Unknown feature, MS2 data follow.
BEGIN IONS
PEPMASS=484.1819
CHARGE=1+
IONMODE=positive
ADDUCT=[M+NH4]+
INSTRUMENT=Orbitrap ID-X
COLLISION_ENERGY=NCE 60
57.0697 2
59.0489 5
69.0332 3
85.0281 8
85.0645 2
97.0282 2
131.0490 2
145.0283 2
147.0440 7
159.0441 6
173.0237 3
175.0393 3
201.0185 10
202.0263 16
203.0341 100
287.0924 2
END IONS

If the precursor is [M+NH4]+, then M = 484.1819 - 18.0338 = 466.1481 Da.
Mass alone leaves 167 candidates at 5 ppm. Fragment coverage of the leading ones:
C18H23ClN8O5 +0.2 ppm, 100%
C17H23N8O6P +0.6 ppm, 100%
C23H30O6S2 -0.7 ppm, 100%
C22H26O11 +1.2 ppm, 100%
Rather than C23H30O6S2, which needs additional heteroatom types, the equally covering C22H26O11 is selected (+1.2 ppm, RDBE 10).
Product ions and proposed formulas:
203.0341 C11H7O4+, loss of C11H23NO7
202.0263 C11H6O4+, loss of C11H24NO7
201.0185 C11H5O4+, loss of C11H25NO7
173.0237 C10H5O3+, loss of C12H25NO8
159.0441 C10H7O2+, loss of C12H23NO9
85.0281 C4H5O2+, loss of C18H25NO9
69.0332 C4H5O+, loss of C18H25NO10
59.0489 C3H7O+, loss of C19H23NO10
Fragment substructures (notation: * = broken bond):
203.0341 *Oc1c2ccoc2cc2oc(=O)ccc12
202.0263 *Oc1c2ccoc2cc2oc(=O)ccc12
201.0185 *Oc1c2ccoc2cc2oc(=O)ccc12
85.0281 *OC(C)(C)C(*)O
Annotation: CC(C)(OC1OC(CO)C(O)C(O)C1O)C(O)COc1c2ccoc2cc2oc(=O)ccc12, C22H26O11
What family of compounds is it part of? Coumarins and derivatives / Furanocoumarins
Which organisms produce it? Prangos pabularia
